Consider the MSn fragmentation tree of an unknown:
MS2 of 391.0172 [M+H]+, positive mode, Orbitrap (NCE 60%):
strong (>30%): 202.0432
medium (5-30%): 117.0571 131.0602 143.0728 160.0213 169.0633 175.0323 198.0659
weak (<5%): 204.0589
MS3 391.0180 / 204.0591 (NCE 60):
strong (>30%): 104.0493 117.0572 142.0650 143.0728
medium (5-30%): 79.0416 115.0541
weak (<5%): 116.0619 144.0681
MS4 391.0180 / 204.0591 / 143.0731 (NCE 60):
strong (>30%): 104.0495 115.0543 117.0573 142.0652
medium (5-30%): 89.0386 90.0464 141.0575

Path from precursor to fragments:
C17H13Cl2N4OS+, minus C7H3Cl2NO gives C10H10N3S+
1. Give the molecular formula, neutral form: C17H12Cl2N4OS
2. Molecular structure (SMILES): O=C(CSc1ccc(-c2cccnc2)nn1)Nc1cc(Cl)ccc1Cl
